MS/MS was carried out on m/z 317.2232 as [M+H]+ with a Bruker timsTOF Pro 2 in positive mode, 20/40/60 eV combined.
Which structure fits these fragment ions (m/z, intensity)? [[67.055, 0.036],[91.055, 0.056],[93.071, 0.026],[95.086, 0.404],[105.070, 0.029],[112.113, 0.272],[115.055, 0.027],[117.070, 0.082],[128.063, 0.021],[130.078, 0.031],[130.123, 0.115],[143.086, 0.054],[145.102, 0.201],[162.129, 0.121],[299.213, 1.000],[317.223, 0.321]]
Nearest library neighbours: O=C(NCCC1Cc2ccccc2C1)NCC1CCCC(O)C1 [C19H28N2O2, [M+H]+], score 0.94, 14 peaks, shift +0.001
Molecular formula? C19H28N2O2
Fragment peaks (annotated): 299.213 C19H27N2O+; 112.113 C7H14N+; 95.086 C7H11+
Diagnostic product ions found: 91.055 = benzyl/tropylium
Resolved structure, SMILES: C1c2ccccc2CC1(C)CNC(=O)NCC1CCCC(O)C1
